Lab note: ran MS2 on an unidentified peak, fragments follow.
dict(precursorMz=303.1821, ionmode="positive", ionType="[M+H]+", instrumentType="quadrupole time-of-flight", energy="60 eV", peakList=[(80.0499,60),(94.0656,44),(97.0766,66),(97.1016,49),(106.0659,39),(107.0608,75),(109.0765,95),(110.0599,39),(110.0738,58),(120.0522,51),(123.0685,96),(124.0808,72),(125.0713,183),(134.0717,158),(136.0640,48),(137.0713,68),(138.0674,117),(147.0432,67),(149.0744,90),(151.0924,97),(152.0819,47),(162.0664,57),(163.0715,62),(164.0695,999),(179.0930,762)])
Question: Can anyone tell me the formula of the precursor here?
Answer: C16H23N4O2+
Question: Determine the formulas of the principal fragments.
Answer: 179.0930 C8H11N4O+, 162.0664 C8H8N3O+, 134.0717 C7H8N3+, 110.0599 C6H8NO+, 106.0659 C7H8N+, 97.1016 C7H13+, 94.0656 C6H8N+, 80.0499 C5H6N+
Question: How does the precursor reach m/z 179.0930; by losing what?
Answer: C8H12O
Question: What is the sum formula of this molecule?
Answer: C16H22N4O2
Question: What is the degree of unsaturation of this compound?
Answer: 8
Question: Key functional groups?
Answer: amide, pyridine, pyrazole
Question: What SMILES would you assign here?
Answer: Cc1cc2[nH]nc(NC(=O)C(C)C3CCCC3)c2c(=O)n1C
Question: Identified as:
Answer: 2-cyclopentyl-N-{5,6-dimethyl-4-oxo-1H,4H,5H-pyrazolo[4,3-c]pyridin-3-yl}propanamide
